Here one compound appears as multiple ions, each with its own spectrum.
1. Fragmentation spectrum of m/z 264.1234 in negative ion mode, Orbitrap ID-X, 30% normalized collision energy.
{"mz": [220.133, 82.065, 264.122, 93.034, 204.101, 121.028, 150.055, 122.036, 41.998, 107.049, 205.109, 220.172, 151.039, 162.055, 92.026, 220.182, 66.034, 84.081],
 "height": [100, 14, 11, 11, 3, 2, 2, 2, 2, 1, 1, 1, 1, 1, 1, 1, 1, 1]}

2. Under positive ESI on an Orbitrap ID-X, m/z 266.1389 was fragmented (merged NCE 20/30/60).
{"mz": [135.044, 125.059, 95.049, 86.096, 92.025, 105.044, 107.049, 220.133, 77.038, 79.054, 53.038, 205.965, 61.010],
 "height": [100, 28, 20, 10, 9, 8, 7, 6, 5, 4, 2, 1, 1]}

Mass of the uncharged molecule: 265.1307 from 264.1234 as [M-H]-, 265.1316 from 266.1389 as [M+H]+.
Formula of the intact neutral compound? C14H19NO4. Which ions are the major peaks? from the [M-H]- precursor, 220.133 C13H18NO2-; 204.101 C12H14NO2-; 93.034 C6H5O-; 82.065 C5H8N-. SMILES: COc1cccc(C(=O)NC(CC(C)C)C(=O)O)c1. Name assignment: N-(3-methoxybenzoyl)leucine.
